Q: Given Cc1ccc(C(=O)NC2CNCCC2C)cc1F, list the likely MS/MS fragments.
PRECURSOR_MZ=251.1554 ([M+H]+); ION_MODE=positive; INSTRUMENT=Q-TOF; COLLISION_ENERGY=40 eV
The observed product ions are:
83.0298 : 5% | 98.0970 : 30% | 109.0458 : 49% | 137.0406 : 100% | 234.1296 : 8%
